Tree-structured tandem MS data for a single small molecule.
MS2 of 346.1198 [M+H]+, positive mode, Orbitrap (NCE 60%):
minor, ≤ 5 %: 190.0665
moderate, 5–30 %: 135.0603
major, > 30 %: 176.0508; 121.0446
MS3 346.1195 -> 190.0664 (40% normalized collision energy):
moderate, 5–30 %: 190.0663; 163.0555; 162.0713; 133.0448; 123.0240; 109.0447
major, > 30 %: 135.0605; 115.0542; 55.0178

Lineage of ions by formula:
C17H17FN3O4+ -(C6H8N2O3)-> C11H9FNO+
1. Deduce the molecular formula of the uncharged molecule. C17H16FN3O4
2. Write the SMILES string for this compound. O=C1CCC(NC(=O)CCc2ncc(-c3ccc(F)cc3)o2)C(=O)N1
